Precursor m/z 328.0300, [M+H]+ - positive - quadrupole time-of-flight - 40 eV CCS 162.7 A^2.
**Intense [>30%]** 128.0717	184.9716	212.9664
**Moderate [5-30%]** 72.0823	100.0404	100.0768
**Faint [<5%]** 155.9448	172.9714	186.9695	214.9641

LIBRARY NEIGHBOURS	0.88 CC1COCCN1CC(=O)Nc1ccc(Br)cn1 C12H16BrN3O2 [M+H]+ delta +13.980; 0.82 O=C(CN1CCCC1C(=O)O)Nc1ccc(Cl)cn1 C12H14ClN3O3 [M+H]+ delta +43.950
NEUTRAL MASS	327.0219
FORMULA	C12H14BrN3O3
FRAGMENTS	212.9664 C7H6BrN2O+, 184.9716 C6H6BrN2+, 128.0717 C6H10NO2+, 100.0768 C5H10NO+, 100.0404 C4H6NO2+
SMILES	CN(CC(=O)Nc1ccc(Br)cn1)C1CCOC1=O
